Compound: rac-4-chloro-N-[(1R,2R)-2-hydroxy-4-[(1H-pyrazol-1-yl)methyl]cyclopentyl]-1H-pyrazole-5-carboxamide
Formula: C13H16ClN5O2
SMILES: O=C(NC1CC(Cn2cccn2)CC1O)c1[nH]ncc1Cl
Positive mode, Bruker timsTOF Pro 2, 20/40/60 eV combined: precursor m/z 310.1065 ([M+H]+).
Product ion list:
310.1077 53
292.0968 100
242.0697 28
224.0599 37
147.0923 20
128.9861 89
96.0818 43
79.0553 21
